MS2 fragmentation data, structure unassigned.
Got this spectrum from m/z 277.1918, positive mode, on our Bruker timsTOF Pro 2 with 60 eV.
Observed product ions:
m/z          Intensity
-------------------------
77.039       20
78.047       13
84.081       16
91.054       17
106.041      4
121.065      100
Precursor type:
[M+H]+
Give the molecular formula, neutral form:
C16H24N2O2
What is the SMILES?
COc1ccc(CCC(=O)N(C)C2CCNCC2)cc1
State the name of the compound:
3-(4-methoxyphenyl)-N-methyl-N-(piperidin-4-yl)propanamide
